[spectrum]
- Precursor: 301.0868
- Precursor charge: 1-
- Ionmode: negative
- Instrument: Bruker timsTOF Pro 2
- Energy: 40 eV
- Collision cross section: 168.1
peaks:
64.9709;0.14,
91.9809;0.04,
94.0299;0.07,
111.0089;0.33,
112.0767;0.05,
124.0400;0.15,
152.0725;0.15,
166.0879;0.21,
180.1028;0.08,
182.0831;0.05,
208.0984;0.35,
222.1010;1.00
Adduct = [M-H]-
Formula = C12H18N2O5S
Smiles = CCC1CN(C(=O)c2ccc(S(=O)(=O)NC)o2)CCO1
Name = 5-(2-ethylmorpholine-4-carbonyl)-N-methylfuran-2-sulfonamide
